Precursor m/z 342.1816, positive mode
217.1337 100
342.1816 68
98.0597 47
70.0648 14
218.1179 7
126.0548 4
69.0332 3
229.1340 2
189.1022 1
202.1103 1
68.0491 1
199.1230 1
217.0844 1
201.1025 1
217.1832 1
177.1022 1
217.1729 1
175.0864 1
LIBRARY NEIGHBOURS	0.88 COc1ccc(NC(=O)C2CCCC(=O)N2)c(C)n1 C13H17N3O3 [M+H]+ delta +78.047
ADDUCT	[M+H]+
NEUTRAL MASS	341.1739
CANDIDATE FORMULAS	C10H25FN7O3P (+0.8 ppm), C19H23N3O3 (+1.1 ppm), C14H26F3N3OS (-1.6 ppm), C9H21F2N9O3 (+2.3 ppm), C14H24ClN7O (+3.6 ppm); 21 CHNOPSFCl formulas within 5 ppm
FORMULA	C19H23N3O3
FRAGMENTS	217.1337 C13H17N2O+, 126.0548 C6H8NO2+, 98.0597 C5H8NO+, 70.0648 C4H8N+
SMILES	c12nc3c(c(NC(=O)CN4CCCC4=O)c1c(C)c(C)o2)CCCC3
NAME	Coluracetam
INSTRUMENT	Orbitrap ID-X
COLLISION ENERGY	merged NCE 20/45/60
